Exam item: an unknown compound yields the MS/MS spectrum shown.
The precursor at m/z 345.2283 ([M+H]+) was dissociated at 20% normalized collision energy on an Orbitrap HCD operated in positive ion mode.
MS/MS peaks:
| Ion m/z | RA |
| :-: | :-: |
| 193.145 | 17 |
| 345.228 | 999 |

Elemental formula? C19H28N4O2. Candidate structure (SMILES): CN1CCN(c2ccnc(NC(=O)C3CC3C3CCOCC3)c2)CC1. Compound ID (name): rac-(1R,2S)-N-[4-(4-methylpiperazin-1-yl)pyridin-2-yl]-2-(oxan-4-yl)cyclopropane-1-carboxamide.
